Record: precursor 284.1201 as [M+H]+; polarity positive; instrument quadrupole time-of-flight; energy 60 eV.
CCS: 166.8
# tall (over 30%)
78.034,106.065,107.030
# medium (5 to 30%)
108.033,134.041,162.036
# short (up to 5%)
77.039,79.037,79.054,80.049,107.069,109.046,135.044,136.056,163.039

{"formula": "C16H14FN3O", "smiles": "CC(NC(=O)c1cc2c(F)cccc2[nH]1)c1ccccn1"}
